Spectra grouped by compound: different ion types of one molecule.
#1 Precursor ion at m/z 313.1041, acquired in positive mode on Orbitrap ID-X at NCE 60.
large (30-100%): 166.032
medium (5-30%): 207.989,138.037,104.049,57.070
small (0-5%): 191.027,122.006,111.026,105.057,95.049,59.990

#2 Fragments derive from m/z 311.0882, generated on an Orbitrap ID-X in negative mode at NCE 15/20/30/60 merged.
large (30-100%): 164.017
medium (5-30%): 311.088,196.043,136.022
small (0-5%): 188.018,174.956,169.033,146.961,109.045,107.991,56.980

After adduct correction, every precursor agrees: 312.0968 from 313.1041 as [M+H]+, 312.0955 from 311.0882 as [M-H]-.
Question: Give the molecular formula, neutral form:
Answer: C14H20N2O2S2
Question: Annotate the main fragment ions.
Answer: from the [M+H]+ precursor, 207.989 C9H6NOS2+, 166.032 C8H8NOS+, 138.037 C7H8NS+, 111.026 C6H7S+, 57.070 C4H9+
Question: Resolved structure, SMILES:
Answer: CCCCNC(=S)Nc1sc2c(c1C(=O)OC)CCC2
